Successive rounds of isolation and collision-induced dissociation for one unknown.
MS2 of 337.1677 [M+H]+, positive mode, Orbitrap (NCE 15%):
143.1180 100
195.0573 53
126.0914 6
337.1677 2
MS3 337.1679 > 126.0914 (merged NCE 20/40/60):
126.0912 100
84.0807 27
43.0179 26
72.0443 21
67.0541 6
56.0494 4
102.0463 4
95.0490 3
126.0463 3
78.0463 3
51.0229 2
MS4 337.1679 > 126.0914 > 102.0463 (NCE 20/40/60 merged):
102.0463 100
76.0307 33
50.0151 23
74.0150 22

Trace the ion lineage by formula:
C18H26ClN2O2+ -(C11H14ClNO)-> C7H12NO+
Formula: C18H25ClN2O2
Structure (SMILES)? COc1ccc2c(c1Cl)C(NC1CCN(C(C)=O)CC1)CCC2
